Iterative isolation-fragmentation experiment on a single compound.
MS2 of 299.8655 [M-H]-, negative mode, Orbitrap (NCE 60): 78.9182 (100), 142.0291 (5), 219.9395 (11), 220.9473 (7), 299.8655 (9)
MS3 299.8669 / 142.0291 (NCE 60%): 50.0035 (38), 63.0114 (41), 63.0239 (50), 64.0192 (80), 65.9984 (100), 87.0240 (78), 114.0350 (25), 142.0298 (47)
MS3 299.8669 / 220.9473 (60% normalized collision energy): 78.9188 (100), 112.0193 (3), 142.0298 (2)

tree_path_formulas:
C9H4Br2NO-, minus Br2 gives C9H4NO-
C9H4Br2NO-, minus Br gives C9H4BrNO-
Formula	C9H5Br2NO
Class	Organoheterocyclic compounds / Indoles and derivatives
Name	5,6-Dibromo-1H-indole-3-carbaldehyde
Smiles	O=Cc1c[nH]c2cc(Br)c(Br)cc12
